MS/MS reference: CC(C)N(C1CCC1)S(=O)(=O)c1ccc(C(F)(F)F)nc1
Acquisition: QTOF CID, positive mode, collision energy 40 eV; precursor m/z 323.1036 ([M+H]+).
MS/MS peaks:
mz[70.0655]=32
mz[112.1129]=62
mz[128.0315]=100
mz[136.0380]=22
mz[147.0302]=27
mz[148.0373]=29
mz[164.0325]=43
mz[227.0100]=36
Ion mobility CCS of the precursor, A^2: 168.4
